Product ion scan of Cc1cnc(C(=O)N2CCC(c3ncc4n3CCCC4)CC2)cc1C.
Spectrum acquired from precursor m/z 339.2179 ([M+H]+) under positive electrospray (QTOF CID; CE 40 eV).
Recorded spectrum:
strong (>30%): 106.0659 [C7H8N+] 339.2190 [C20H27N4O+]
medium (5-30%): 123.0923 [C7H11N2+] 134.0609 [C8H8NO+] 149.1082 [C9H13N2+] 189.1396 [C12H17N2+] 204.1507 [C12H18N3+] 232.1458 [C13H18N3O+]
weak (<5%): 77.0397 [C6H5+] 79.0553 124.0763 217.1348 [C13H17N2O+]
